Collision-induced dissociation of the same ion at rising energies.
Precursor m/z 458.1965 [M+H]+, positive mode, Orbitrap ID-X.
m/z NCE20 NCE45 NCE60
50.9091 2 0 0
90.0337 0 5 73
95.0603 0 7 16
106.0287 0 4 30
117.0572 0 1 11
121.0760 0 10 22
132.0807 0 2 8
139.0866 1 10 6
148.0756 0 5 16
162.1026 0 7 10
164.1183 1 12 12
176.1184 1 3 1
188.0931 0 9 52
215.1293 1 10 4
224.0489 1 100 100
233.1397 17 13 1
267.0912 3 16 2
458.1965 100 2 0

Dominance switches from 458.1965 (C21H28N7O3S+) to 224.0489 (C9H10N3O2S+) across the collision energy range.
What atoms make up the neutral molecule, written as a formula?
C21H27N7O3S
Report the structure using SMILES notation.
CC(C)n1nnc2cc(S(=O)(=O)N(C)CC(=O)N3CCN(c4ccccn4)CC3)ccc21
